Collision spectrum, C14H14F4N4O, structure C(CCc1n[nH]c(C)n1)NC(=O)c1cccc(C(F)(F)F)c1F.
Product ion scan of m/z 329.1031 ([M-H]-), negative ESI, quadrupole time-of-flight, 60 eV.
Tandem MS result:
big peaks, > 30 %	143.0114 [C7H2F3-]
mid-size peaks, 5–30 %	163.0181 [C7H3F4-], 92.9955
small peaks, ≤ 5 %	116.9948, 73.0084 [C6H-], 123.0071, 123.0033 [C7HF2-]
Collision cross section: 170.1
